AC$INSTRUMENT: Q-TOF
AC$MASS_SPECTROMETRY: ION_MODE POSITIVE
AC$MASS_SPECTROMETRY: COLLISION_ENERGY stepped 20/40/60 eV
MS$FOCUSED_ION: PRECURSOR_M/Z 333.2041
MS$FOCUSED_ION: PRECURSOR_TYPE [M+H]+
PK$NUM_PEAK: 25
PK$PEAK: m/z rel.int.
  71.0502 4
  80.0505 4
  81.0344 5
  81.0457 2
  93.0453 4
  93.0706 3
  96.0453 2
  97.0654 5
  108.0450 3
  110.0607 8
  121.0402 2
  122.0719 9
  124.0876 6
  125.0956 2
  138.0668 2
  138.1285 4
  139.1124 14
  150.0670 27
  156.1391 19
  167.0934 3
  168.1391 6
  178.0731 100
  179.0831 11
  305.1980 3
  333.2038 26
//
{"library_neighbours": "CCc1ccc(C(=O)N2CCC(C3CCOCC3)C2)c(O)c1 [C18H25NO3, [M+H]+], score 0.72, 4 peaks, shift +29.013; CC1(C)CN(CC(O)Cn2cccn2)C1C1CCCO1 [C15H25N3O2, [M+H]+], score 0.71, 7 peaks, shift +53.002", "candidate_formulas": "C16H24N6O2 (+2.3 ppm), C24H25F (+8.4 ppm), C21H24N4 (-9.9 ppm); 28 CHNOPSFCl formulas within 10 ppm", "formula": "C16H24N6O2", "name": "1-{4,5-dimethyl-4H,7H-[1,2,3,4]tetrazolo[1,5-a]pyrimidine-6-carbonyl}-3,3-dimethyl-2-(oxolan-2-yl)azetidine", "smiles": "CC1=C(C(=O)N2CC(C)(C)C2C2CCCO2)Cn2nnnc2N1C"}
